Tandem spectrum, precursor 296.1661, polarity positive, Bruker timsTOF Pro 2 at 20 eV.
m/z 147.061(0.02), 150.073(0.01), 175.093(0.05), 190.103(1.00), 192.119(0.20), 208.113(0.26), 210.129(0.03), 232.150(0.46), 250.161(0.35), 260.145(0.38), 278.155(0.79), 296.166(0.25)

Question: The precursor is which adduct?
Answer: [M+H]+
Question: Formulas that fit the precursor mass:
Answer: C16H22FNO3 (+1.5 ppm), C13H27Cl2N3 (+2.1 ppm), C14H24F3NS (+2.3 ppm), C13H23F2NO4 (-2.3 ppm), C9H19F2N7O2 (+6.8 ppm); 18 CHNOPSFCl formulas within 10 ppm
Question: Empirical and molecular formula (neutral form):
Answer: C16H22FNO3
Question: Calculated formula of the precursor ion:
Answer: C16H23FNO3+
Question: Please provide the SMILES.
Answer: CC(C)(O)C(=O)N1CCC(O)(Cc2cccc(F)c2)CC1
